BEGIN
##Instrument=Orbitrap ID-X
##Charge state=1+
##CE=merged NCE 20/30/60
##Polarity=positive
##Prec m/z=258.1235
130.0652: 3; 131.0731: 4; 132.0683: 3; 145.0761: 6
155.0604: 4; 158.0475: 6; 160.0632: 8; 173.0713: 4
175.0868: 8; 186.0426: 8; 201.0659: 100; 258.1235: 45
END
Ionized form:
[M+H]+
Formula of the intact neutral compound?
C14H15N3O2
Which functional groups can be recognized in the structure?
urea, benzene ring, pyridine
Deduced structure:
Cn1c(=O)ccc2ccc(NC(=O)NC3CC3)cc21
